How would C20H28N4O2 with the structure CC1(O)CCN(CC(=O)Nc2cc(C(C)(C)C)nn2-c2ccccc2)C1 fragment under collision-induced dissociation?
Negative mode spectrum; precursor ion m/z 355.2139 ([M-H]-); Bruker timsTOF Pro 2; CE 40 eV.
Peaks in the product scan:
abundant, 30-100% at m/z 214.1352 [C13H16N3-].
less abundant, 5-30% at m/z 355.2136 [C20H27N4O2-]	327.1819 [C18H23N4O2-]	285.1730 [C16H21N4O-].
low abundance, 0-5% at m/z 164.0821 [C8H10N3O-].
CCS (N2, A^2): 199.9
